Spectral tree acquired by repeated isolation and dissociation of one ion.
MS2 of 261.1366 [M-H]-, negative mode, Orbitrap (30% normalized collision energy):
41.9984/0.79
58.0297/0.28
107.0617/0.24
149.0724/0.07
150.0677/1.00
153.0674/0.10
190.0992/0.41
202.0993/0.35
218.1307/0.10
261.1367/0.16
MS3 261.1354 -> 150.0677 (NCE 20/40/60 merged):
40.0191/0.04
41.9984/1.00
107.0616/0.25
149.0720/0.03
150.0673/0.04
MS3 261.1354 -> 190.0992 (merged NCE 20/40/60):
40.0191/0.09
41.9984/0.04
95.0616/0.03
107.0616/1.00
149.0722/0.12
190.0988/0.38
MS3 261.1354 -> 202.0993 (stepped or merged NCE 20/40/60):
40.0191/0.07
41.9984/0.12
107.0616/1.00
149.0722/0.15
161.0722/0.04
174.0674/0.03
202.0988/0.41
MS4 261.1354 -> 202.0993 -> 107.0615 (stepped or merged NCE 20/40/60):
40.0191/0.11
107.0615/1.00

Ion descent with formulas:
C13H17N4O2- -(C6H9NO)-> C7H8N3O-
C13H17N4O2- -(C3H5NO)-> C10H12N3O-
C13H17N4O2- -(C2H5NO)-> C11H12N3O- -(C5H5NO)-> C6H7N2-
formula	C13H18N4O2
smiles	Cc1ncc(C(=O)NC2(CC(N)=O)CCC2)c(C)n1
